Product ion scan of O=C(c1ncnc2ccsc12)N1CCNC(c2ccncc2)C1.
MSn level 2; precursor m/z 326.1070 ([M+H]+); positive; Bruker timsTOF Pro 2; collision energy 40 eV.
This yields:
80.050 21 | 106.066 12 | 120.081 11 | 121.077 11 | 135.002 100 | 147.092 21 | 162.013 45 | 206.039 70
CCS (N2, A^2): 177.7
